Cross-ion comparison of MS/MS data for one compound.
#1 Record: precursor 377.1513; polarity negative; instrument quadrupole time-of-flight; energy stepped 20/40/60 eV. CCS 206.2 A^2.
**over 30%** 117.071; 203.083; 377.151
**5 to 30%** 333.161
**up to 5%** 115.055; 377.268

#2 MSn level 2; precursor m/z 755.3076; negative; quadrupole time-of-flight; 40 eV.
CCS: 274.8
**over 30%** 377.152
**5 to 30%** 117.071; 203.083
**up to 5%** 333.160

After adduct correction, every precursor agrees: 378.1586 from 377.1513 as [M-H]-, 378.1574 from 755.3076 as [2M-H]-.
formula	C22H22N2O4
fragments	from the [M-H]- precursor, 333.161 C21H21N2O2-; 203.083 C11H11N2O2-; 117.071 C9H9-
smiles	O=C(O)C1CN(C(=O)c2ccc(N3CCCC3=O)cc2)CC1c1ccccc1
